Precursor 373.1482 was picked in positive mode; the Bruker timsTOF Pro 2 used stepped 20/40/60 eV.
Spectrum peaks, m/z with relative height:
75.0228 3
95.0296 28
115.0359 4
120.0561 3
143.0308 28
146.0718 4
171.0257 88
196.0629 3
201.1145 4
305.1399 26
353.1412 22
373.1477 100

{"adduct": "[M+H]+", "fragments": "171.0257 C8H5F2O2+; 143.0308 C7H5F2O+; 95.0296 C6H4F+", "formula": "C19H18F2N4O2", "groups": "amide, benzene ring, pyridine, piperidine", "smiles": "O=C(c1cccc(OC(F)F)c1)N1CCC(c2nnc3ccccn23)CC1", "name": "1-[3-(difluoromethoxy)benzoyl]-4-{[1,2,4]triazolo[4,3-a]pyridin-3-yl}piperidine"}
